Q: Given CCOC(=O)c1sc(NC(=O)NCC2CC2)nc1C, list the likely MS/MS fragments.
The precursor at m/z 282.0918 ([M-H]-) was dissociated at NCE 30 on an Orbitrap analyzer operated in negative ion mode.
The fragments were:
(138.996 100.0%) [C5H3N2OS-]; (185.038 78.3%) [C7H9N2O2S-]; (111.002 22.2%) [C4H3N2S-]; (97.970 5.9%); (144.012 4.2%) [C5H6NO2S-]
